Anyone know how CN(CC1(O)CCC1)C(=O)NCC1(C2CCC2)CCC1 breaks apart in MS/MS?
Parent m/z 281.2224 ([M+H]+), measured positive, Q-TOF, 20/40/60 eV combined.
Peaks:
67.055 3
70.066 16
79.055 5
81.071 8
82.067 2
83.073 3
98.097 100
116.107 67
141.103 8
263.212 48
281.223 15
